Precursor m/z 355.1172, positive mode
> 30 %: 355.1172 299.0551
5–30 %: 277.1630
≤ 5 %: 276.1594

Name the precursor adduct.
[M+H]+
State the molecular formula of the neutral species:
C20H18O6
Identify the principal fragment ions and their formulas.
299.0551 C16H11O6+
Loss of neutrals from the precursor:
C4H8 (butene) to 299.0551
npclassifier:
Shikimates and Phenylpropanoids > Isoflavonoids
What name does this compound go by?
2,3-Dehydrokievitone
Output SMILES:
CC(C)=CCc1c(O)cc(O)c2c(=O)c(-c3ccc(O)cc3O)coc12
Known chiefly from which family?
Fabaceae
Which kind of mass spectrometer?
Orbitrap ID-X
Which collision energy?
NCE 20
